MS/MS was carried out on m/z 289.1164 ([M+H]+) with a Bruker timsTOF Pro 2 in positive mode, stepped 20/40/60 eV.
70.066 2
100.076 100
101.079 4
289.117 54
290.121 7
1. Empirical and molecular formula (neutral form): C13H15F3N2O2
2. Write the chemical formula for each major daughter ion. 100.076 C5H10NO+
3. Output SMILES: FC(F)(F)c1cccc(NC(=O)CN2CCOCC2)c1
4. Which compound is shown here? 2-(morpholin-4-yl)-N-[3-(trifluoromethyl)phenyl]acetamide
